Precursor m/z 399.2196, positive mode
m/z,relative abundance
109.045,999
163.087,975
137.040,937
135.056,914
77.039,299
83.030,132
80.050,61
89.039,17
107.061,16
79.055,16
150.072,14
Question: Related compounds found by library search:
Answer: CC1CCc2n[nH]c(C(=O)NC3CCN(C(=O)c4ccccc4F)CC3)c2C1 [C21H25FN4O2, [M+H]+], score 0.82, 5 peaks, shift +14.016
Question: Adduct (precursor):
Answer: [M+H]+
Question: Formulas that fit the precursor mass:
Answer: C22H27FN4O2 (+1.3 ppm), C15H24F2N10O (+5.2 ppm), C19H33F3O3S (+5.2 ppm); 70 CHNOPSFCl formulas within 10 ppm
Question: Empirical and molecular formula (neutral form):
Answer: C22H27FN4O2
Question: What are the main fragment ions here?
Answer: 137.040 C8H6FO+, 135.056 C7H7N2O+, 109.045 C7H6F+
Question: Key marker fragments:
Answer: 109.045 = fluorobenzyl
Question: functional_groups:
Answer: amide; benzene ring; pyrrolidine; pyrazole; aryl fluoride
Question: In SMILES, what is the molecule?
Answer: CCn1nc(C(=O)N2CCC(N(C)C(=O)c3ccc(F)cc3C)C2)cc1C1CC1
Question: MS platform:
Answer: Bruker timsTOF Pro 2
Question: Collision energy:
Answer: 60 eV
Question: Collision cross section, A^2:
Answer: 200.7
